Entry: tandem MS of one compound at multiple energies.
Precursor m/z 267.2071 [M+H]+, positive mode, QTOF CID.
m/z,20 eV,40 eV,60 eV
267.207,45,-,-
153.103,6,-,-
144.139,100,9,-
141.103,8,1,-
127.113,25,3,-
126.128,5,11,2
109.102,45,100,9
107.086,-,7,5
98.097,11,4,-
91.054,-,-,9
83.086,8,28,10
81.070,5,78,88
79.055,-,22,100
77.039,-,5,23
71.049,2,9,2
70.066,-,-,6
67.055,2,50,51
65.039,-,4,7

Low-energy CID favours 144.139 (C8H18NO+), whereas high-energy CID favours 79.055 (C6H7+).
fragments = 144.139 C8H18NO+, 127.113 C8H15O+, 126.128 C8H16N+, 109.102 C8H13+, 98.097 C6H12N+, 83.086 C6H11+, 81.070 C6H9+, 79.055 C6H7+
formula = C15H26N2O2
name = 1-(cyclohex-3-en-1-yl)-3-{[(2R,3R)-2-(propan-2-yl)oxolan-3-yl]methyl}urea
smiles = CC(C)C1OCCC1CNC(=O)NC1CC=CCC1
